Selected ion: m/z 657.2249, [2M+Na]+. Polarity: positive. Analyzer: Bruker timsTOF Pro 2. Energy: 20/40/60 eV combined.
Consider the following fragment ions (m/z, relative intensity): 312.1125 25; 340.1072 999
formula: C16H16FN3O3
